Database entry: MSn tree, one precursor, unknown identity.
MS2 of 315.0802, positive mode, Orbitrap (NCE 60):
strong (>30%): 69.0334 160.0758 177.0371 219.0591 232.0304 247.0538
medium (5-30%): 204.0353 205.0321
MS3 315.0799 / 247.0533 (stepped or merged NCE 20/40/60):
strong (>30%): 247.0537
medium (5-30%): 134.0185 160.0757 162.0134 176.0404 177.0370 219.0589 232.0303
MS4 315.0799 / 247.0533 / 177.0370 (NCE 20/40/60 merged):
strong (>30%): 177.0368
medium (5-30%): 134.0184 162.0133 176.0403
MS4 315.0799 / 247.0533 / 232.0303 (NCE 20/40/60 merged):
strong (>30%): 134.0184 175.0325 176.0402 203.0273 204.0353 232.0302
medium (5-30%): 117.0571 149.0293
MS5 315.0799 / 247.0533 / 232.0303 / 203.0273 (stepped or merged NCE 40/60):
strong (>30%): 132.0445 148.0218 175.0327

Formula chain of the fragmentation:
C16H15N2O3S+, minus C4H4O gives C12H11N2O2S+, minus CH3 gives C11H8N2O2S+, minus CHO gives C10H7N2OS+
Adduct	[M+H]+
Formula	C16H14N2O3S
Smiles	COc1ccc2oc(-c3csc(NC(=O)C4CC4)n3)cc2c1
